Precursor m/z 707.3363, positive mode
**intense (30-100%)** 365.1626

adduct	[2M+Na]+
formula	C15H26N4O3S
instrument	Bruker timsTOF Pro 2
collision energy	60 eV
ccs	258.9
